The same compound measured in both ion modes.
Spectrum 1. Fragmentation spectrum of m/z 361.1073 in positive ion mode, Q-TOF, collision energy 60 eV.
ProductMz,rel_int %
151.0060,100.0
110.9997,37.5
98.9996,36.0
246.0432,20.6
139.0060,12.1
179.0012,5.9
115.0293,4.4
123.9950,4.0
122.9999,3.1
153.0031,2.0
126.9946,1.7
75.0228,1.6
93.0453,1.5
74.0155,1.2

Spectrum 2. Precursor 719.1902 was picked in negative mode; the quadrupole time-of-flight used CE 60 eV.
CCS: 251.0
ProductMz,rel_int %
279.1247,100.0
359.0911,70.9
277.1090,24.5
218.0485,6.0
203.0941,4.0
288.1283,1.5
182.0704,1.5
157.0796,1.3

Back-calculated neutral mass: 360.1000 from 361.1073 as [M+H]+, 360.0987 from 719.1902 as [2M-H]-.
Q: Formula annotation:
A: C17H17ClN4O3
Q: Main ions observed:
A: from the [2M-H]- precursor, 279.1247 C16H15N4O-, 277.1090 C16H13N4O-, 218.0485 C11H9ClN3-, 203.0941 C10H11N4O-
Q: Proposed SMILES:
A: O=C(O)C1CCCN1C(=O)c1nc(C2CC2)n(-c2ccccc2Cl)n1
